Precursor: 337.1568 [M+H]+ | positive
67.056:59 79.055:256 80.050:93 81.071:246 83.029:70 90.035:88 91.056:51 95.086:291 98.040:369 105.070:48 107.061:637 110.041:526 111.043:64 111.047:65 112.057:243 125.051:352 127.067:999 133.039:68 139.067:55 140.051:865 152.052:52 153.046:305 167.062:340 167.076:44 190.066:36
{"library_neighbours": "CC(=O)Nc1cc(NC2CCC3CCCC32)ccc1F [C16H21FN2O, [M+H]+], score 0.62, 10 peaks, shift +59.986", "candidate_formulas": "C17H21FN2O4 (+2.9 ppm), C17H24N2O3S (-3.7 ppm), C14H25ClF4O2 (+4.8 ppm), C18H22F2N2S (+7.0 ppm); 52 CHNOPSFCl formulas within 10 ppm", "formula": "C17H21FN2O4", "smiles": "CC(=O)Nc1cc(NC(=O)CC2(C(=O)O)CCCCC2)ccc1F", "instrument": "Bruker timsTOF Pro 2", "collision_energy": "60 eV", "ccs": "182.8"}
